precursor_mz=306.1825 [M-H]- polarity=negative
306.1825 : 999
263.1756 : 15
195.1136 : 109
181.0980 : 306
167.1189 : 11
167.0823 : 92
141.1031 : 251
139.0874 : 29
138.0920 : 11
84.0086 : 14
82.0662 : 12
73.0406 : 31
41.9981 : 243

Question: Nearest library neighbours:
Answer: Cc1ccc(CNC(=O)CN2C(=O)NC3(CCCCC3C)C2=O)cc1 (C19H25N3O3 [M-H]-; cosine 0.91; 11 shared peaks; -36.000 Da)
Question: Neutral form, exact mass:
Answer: 307.1896
Question: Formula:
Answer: C16H25N3O3
Question: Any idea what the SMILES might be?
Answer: CC1CCCCC12NC(=O)N(CC(=O)NC1CCCC1)C2=O
Question: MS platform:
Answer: Orbitrap ID-X, MSn scans merged into one pseudo-MS2
Question: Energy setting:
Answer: merged NCE 20/40/60
